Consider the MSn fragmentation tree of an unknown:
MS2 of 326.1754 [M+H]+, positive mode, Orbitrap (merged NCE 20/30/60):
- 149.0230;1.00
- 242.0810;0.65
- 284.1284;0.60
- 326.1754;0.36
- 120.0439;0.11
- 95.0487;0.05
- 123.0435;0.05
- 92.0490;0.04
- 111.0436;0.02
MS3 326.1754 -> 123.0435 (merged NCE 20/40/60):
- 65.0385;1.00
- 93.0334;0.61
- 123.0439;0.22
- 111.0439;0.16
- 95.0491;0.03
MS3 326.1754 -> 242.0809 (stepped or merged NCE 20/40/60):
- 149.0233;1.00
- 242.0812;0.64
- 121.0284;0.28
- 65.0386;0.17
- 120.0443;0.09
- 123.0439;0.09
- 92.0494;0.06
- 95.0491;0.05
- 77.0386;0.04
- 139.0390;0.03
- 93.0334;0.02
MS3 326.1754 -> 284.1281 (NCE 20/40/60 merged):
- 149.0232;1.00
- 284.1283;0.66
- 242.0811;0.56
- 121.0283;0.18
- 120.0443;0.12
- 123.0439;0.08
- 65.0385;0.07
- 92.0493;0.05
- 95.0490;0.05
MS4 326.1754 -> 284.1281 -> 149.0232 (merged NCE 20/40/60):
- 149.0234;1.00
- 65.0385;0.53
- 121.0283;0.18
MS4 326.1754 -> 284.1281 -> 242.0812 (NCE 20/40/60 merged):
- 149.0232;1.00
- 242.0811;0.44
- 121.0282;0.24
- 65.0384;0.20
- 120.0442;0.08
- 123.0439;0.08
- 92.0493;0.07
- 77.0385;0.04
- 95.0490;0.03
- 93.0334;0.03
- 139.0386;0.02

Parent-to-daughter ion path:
C20H24NO3+ -(C13H17NO)-> C7H7O2+
C20H24NO3+ -(C6H12)-> C14H12NO3+
C20H24NO3+ -(C3H6)-> C17H18NO3+ -(C9H13N)-> C8H5O3+
C20H24NO3+ -(C3H6)-> C17H18NO3+ -(C3H6)-> C14H12NO3+
Empirical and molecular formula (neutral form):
C20H23NO3
Proposed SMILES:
CC(C)c1cccc(C(C)C)c1NC(=O)c1ccc2c(c1)OCO2
Best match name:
N-(2,6-diisopropylphenyl)-1,3-benzodioxole-5-carboxamide
